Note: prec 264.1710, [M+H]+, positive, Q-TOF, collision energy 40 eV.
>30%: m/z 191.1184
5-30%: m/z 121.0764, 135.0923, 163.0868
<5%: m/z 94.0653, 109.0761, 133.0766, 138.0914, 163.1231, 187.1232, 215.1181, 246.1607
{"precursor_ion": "C14H22N3O2+", "fragments": "191.1184 C11H15N2O+, 135.0923 C8H11N2+, 121.0764 C7H9N2+", "formula": "C14H21N3O2", "smiles": "CNC(=O)CC1(O)CCCN(c2ccncc2C)C1", "name": "2-[3-hydroxy-1-(3-methylpyridin-4-yl)piperidin-3-yl]-N-methylacetamide"}
